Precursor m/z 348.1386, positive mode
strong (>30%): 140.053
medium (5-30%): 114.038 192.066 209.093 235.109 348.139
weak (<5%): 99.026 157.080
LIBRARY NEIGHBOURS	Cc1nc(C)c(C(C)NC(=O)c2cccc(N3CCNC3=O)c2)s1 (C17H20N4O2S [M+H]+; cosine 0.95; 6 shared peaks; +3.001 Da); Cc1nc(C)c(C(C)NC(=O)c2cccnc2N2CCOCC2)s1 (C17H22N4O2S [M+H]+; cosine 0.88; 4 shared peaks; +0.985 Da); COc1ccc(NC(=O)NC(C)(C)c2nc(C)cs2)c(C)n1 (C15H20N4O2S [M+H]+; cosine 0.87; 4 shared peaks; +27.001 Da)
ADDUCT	[M+H]+
CANDIDATE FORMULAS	C16H26ClNO3S (-2.5 ppm), C17H21N3O3S (+2.8 ppm), C10H26N3O6PS (+9.6 ppm); 72 CHNOPSFCl formulas within 10 ppm
FORMULA	C17H21N3O3S
PRECURSOR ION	C17H22N3O3S+
SMILES	CCC(=O)Nc1ccc(O)c(C(=O)NC(C)c2sc(C)nc2C)c1
NAME	N-[1-(2,4-dimethyl-1,3-thiazol-5-yl)ethyl]-2-hydroxy-5-propanamidobenzamide
INSTRUMENT	Bruker timsTOF Pro 2
COLLISION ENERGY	20 eV
CCS	191.4
